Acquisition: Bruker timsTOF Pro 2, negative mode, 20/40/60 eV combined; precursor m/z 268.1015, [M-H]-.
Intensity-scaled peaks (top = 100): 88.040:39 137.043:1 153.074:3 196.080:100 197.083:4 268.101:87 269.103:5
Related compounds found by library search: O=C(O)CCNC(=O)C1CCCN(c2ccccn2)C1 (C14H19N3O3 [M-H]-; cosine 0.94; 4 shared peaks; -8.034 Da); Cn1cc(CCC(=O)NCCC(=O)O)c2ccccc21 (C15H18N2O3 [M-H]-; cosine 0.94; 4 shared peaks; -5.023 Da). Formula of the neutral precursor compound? C13H19NO3S. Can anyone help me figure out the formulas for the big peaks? 196.080 C10H14NOS-; 153.074 C9H13S-; 88.040 C3H6NO2-. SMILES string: Cc1cc(CCCC(=O)NCCC(=O)O)c(C)s1.
